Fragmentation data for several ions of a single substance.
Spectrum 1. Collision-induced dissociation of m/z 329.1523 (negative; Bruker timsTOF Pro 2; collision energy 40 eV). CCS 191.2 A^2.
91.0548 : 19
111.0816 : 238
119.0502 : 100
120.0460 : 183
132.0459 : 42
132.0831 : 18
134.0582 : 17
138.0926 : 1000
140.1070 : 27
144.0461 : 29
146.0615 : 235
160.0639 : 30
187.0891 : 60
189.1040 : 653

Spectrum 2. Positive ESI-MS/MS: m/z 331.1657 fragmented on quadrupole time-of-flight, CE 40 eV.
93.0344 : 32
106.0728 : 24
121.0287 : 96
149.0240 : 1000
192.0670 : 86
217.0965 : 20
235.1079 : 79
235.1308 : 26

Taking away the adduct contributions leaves 330.1596 from 329.1523 as [M-H]-, 330.1584 from 331.1657 as [M+H]+.
So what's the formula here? C18H22N2O4
Annotate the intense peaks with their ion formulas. from the [M+H]+ precursor, 235.1079 C12H15N2O3+; 149.0240 C8H5O3+; 121.0287 C7H5O2+; 93.0344 C6H5O+
Structure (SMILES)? O=C(O)c1cccc(C(=O)N2CCN(C(=O)C3CCCC3)CC2)c1
Proper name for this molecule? 3-(4-cyclopentanecarbonylpiperazine-1-carbonyl)benzoic acid
